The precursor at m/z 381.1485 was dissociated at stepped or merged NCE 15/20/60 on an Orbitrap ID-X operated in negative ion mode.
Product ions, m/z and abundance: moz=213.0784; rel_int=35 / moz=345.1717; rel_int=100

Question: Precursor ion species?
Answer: [M+Cl]-
Question: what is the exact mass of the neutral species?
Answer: 346.1794
Question: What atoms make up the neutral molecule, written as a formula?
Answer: C21H22N4O
Question: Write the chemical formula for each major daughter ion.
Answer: 345.1717 C21H21N4O-, 213.0784 C11H9N4O-
Question: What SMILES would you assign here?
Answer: c1cccc(CCC(C)N2CC(O)=C(c3nc4ccccc4[nH]3)C2=N)c1
